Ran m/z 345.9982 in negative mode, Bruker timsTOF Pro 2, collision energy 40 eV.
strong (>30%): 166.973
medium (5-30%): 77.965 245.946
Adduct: [M-H]-
Formula: C13H14ClNO4S2
Fragments: 245.946 C8H5ClNO2S2-, 166.973 C8H4ClS-, 77.965 NO2S-
Smiles: c1cccc2c(Cl)c(S(=O)(=O)NC(CCC)C(=O)O)sc12
Name: 2-(3-chloro-1-benzothiophene-2-sulfonamido)pentanoic acid
